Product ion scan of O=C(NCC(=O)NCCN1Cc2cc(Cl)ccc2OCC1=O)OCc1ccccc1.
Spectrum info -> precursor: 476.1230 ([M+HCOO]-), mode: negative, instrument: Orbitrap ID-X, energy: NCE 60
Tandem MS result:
peaks:
  41.9980: 0.046  # CNO-
  44.9976: 0.071  # CHO2-
  99.0191: 1.000
  140.0023: 0.024
  140.0455: 0.122
  153.0101: 0.046
  154.0054: 0.022
  178.0051: 0.124
  180.0208: 0.149
